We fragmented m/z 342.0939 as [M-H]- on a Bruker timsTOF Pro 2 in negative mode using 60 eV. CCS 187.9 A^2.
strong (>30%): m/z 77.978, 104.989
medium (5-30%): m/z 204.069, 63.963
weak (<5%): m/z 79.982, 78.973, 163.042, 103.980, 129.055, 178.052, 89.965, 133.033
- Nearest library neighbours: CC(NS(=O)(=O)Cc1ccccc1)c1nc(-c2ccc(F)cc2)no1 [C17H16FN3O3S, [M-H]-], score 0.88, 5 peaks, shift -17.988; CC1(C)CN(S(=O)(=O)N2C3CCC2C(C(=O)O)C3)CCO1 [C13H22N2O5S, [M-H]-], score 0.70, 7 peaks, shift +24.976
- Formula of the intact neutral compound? C16H22ClNO3S
- Substructures: sulfonamide; benzene ring; aryl chloride
- Structure, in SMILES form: O=S(=O)(CC1CCOCC1)NC1CC(c2ccc(Cl)cc2)C1
